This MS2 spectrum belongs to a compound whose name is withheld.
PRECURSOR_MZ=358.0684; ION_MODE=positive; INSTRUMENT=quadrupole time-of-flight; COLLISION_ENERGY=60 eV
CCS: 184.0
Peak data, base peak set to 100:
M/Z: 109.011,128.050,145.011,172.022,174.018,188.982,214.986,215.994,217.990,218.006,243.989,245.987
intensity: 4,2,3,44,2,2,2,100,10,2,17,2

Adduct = [M+H]+
Neutral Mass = 357.0606
Precursor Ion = C17H16N3O2S2+
Fragments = 243.989 C12H6NOS2+; 215.994 C11H6NS2+; 172.022 C10H6NS+
Formula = C17H15N3O2S2
Rdbe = 12
Groups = amide, lactam, benzene ring, thiophene, thiazole
Smiles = O=C1CCN(C(=O)c2ccc(-c3nc4ccccc4s3)s2)CCN1
